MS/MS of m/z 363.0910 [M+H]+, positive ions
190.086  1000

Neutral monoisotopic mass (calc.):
362.0833
Predicted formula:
C18H16ClFN2O3
Annotated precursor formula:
C18H17ClFN2O3+
Give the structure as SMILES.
COC(=O)N1CCc2ccccc2C1C(=O)Nc1ccc(F)c(Cl)c1
Instrument:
Orbitrap ID-X
CE:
20% (normalized)
